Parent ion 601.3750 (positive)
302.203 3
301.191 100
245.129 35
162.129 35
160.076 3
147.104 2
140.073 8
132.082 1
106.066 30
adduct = [2M+H]+
formula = C18H24N2O2
fragments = 301.191 C18H25N2O2+, 245.129 C14H17N2O2+, 162.129 C11H16N+, 140.073 C7H10NO2+, 106.066 C7H8N+
smiles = CCC(C)c1ccccc1N1CC(C(=O)NC2CC2)CC1=O
instrument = Bruker timsTOF Pro 2
collision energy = stepped 20/40/60 eV
ccs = 249.9
